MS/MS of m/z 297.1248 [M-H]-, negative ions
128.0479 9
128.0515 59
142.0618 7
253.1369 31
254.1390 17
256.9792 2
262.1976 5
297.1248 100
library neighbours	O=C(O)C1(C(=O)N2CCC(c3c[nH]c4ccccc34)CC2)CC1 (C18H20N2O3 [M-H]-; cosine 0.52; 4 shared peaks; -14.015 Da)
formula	C17H18N2O3
rdbe	10
smiles	c1ccc(C(=O)N2CC(C(=O)O)CCC2C)c2ncccc12
name	6-methyl-1-(quinoline-8-carbonyl)piperidine-3-carboxylic acid
instrument	Bruker timsTOF Pro 2
collision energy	20/40/60 eV combined
ccs	182.4
